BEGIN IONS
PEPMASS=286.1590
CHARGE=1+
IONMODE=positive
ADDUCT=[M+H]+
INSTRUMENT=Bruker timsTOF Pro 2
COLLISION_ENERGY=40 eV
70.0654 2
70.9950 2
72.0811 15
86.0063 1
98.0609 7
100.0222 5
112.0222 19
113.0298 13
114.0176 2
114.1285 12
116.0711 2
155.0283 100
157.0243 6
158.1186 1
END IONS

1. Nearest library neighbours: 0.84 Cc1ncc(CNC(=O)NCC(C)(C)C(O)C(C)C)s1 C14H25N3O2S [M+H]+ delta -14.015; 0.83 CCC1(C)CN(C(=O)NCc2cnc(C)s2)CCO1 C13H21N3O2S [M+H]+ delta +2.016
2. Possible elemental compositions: C13H23N3O2S (+2.2 ppm), C8H18F3N7O (-2.7 ppm), C11H25FNO4P (+4.2 ppm), C8H24ClN7S (+5.2 ppm), C9H23N3O7 (-6.6 ppm); 16 CHNOPSFCl formulas within 10 ppm
3. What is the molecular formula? C13H23N3O2S
4. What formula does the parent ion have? C13H24N3O2S+
5. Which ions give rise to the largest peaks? 155.0283 C6H7N2OS+, 114.1285 C7H16N+, 113.0298 C5H7NS+, 112.0222 C5H6NS+, 100.0222 C4H6NS+, 98.0609 C5H8NO+, 72.0811 C4H10N+
6. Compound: 3-(2-hydroxy-2-methylpropyl)-1-[(2-methyl-1,3-thiazol-5-yl)methyl]-3-(propan-2-yl)urea
7. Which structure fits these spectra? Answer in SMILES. Cc1ncc(CNC(=O)N(CC(C)(C)O)C(C)C)s1
